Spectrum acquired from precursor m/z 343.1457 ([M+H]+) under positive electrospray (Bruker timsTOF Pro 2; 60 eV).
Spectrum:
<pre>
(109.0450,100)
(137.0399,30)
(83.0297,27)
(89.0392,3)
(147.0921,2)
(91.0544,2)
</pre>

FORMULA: C19H19FN2O3
SMILES: O=C1NCCN(Cc2cc(F)cc3c2OCOC3)C1c1ccccc1
